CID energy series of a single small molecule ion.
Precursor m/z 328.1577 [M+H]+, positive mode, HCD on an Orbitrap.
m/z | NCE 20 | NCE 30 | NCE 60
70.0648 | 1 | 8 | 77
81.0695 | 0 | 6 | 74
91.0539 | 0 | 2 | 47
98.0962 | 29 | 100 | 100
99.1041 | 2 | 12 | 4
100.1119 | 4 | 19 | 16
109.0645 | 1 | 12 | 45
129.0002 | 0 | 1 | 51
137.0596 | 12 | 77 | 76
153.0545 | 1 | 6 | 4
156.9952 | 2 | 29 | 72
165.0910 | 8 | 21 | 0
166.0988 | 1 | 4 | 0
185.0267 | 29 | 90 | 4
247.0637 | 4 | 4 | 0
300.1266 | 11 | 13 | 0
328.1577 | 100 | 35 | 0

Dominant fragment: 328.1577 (C16H26NO4S+) at low energy, 98.0962 (C6H12N+) at high energy.
Formula	C16H25NO4S
Smiles	CCOc1ccc(OCC)c(S(=O)(=O)N2CCCCCC2)c1
Name	1-(2,5-diethoxyphenyl)sulfonylazepane
